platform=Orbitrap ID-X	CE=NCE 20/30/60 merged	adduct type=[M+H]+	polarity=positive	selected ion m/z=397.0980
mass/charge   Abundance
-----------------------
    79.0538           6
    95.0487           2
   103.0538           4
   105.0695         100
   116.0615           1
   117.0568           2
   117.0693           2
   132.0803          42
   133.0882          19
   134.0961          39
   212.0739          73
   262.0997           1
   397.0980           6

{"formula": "C18H21ClN2O4S", "groups": "amide; methoxy; sulfonamide; benzene ring; aryl chloride", "smiles": "N(C(=O)CN(CCc1ccccc1)S(C)(=O)=O)c1ccc(OC)c(Cl)c1"}
